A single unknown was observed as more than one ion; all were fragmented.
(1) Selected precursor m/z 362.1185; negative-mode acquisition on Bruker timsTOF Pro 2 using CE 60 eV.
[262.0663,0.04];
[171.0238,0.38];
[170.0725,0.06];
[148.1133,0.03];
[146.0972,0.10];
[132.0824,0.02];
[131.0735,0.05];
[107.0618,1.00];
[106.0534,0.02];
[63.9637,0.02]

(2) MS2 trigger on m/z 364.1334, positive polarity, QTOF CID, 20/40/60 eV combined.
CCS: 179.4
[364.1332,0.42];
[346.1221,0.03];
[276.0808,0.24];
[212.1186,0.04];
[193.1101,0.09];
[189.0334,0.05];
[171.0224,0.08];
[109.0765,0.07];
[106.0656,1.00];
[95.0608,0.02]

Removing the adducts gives 363.1258 from 362.1185 as [M-H]-, 363.1261 from 364.1334 as [M+H]+.
Formula: C17H21N3O4S
Fragments: from the [M-H]- precursor, 262.0663 C12H12N3O2S-; 148.1133 C10H14N-; 146.0972 C10H12N-; 107.0618 C6H7N2-
Smiles: CCC(Cc1ccc(NS(=O)(=O)c2cnc3n2CCC3)cc1)C(=O)O
